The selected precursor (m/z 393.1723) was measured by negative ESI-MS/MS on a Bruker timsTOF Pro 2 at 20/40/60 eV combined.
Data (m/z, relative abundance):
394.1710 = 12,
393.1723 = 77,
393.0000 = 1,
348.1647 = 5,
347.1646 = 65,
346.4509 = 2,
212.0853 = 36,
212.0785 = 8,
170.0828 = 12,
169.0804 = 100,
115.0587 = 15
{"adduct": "[M+HCOO]-", "neutral_mass": "348.1732", "candidate_formulas": "C10H23F3N6O4 (+2.3 ppm), C16H24N6OS (+2.5 ppm), C15H26ClFN4O2 (+3.6 ppm); 46 CHNOPSFCl formulas within 10 ppm", "formula": "C16H24N6OS", "smiles": "CC(C)(C)c1nc(CNC(=O)NCCc2nnc3n2CCC3)cs1"}
